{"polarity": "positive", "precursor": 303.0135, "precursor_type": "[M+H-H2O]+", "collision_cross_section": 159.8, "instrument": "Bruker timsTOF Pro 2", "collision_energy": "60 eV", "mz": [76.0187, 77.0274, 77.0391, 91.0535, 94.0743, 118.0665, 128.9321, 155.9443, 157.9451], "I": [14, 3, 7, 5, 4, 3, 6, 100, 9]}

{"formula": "C14H13BrN2O2", "smiles": "O=C(NCc1ccccc1CO)c1ncccc1Br"}
